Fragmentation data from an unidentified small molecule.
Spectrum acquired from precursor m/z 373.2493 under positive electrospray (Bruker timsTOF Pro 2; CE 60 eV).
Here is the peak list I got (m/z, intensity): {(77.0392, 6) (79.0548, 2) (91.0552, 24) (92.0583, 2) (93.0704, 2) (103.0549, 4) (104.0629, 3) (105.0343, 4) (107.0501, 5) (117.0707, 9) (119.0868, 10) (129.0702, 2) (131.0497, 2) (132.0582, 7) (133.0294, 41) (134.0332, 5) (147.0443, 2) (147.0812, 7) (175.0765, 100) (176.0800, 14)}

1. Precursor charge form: [M+H]+
2. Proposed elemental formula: C22H32N2O3
3. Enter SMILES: CC1CN(C(=O)C(C)(C)C)CC(C)N1C(=O)c1ccc2c(c1)CC(C)(C)O2
